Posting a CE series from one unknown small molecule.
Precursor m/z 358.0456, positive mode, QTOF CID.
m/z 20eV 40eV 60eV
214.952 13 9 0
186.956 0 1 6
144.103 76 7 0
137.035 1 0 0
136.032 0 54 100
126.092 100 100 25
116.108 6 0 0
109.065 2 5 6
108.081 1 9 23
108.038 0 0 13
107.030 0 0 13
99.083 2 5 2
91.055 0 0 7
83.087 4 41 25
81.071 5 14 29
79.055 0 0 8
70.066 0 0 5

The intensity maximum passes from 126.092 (C7H12NO+) at low energy to 136.032 (C8H5FO+) at high energy.
ADDUCT	[M+H]+
FRAGMENTS	214.952 C8H5BrFO+; 144.103 C7H14NO2+; 136.032 C8H5FO+; 126.092 C7H12NO+; 108.081 C7H10N+; 108.038 C7H5F+; 107.030 C7H4F+; 83.087 C6H11+
FORMULA	C15H17BrFNO3
SMILES	O=C(NC1COc2cc(F)c(Br)cc21)C1(O)CCCCC1
NAME	N-(5-bromo-6-fluoro-2,3-dihydro-1-benzofuran-3-yl)-1-hydroxycyclohexane-1-carboxamide
